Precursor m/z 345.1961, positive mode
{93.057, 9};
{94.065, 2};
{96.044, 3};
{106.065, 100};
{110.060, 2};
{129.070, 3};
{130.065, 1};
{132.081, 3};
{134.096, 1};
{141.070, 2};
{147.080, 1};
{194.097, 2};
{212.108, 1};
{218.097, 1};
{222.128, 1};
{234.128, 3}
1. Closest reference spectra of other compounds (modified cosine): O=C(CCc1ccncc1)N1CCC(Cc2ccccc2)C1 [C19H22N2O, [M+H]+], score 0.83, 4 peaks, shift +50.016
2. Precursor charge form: [M+H]+
3. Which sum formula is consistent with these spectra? C23H24N2O
4. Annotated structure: C(=O)(c1ccccc1)C(C)(CCc1ccccn1)CCc1ccccn1
5. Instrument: Orbitrap ID-X
6. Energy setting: 60% (normalized)
